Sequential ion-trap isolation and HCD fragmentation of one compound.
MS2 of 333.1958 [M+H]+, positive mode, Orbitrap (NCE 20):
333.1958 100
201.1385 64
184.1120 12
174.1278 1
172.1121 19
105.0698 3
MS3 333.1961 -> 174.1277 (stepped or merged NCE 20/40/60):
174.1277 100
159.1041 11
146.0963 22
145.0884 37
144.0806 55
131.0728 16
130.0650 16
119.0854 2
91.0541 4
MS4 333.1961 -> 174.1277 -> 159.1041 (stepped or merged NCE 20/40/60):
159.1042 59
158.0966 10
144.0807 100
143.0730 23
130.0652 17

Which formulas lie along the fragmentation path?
C22H25N2O+ -(C10H9NO)-> C12H16N+ -(CH3)-> C11H13N+
1. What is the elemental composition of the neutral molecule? C22H24N2O
2. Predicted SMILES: CCn1cc2c3c(cccc31)CN(C(=O)Cc1ccccc1C)CC2
3. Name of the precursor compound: 1-(1-ETHYL-1,3,4,6-TETRAHYDRO-5H-AZEPINO[5,4,3-CD]INDOL-5-YL)-2-(2-METHYLPHENYL)-1-ETHANONE
